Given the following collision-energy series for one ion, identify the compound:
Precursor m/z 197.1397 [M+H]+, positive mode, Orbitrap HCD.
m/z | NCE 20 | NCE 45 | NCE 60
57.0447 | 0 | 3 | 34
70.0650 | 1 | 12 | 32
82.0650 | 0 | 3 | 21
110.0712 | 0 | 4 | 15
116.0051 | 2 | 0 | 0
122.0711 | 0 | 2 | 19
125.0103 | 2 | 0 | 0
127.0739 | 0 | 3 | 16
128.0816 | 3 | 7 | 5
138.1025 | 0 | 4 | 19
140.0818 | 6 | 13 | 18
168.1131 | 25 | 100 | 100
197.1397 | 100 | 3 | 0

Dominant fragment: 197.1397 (C9H17N4O+) at low energy, 168.1131 (C8H14N3O+) at high energy.
Fragments	168.1131 C8H14N3O+, 140.0818 C6H10N3O+, 138.1025 C7H12N3+, 127.0739 C5H9N3O+, 122.0711 C6H8N3+, 110.0712 C5H8N3+, 82.0650 C5H8N+, 70.0650 C4H8N+
Formula	C9H16N4O
Smiles	Cn1c(CO)nnc1C1CCCNC1
